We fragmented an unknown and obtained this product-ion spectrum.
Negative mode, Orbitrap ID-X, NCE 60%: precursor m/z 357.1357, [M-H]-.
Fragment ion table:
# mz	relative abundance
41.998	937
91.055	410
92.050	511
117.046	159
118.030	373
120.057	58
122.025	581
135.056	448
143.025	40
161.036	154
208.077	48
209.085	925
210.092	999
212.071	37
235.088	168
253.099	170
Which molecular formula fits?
C21H18N4O2
Output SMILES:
Cc1cccc(C(=O)Nc2ccc(C(=O)NN=Cc3cccnc3)cc2)c1
